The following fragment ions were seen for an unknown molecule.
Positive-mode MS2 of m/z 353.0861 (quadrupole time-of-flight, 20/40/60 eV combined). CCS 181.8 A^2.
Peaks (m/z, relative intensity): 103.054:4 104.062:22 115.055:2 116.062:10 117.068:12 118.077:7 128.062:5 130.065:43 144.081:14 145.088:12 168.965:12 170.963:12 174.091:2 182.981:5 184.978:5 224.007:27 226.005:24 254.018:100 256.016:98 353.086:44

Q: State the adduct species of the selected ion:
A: [M+H]+
Q: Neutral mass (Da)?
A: 352.0786
Q: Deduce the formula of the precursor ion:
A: C16H22BrN2O2+
Q: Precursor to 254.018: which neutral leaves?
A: C5H9NO
Q: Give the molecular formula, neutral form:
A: C16H21BrN2O2
Q: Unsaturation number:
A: 7
Q: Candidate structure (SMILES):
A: O=C(CCN1CCOC(c2cccc(Br)c2)C1)NC1CC1
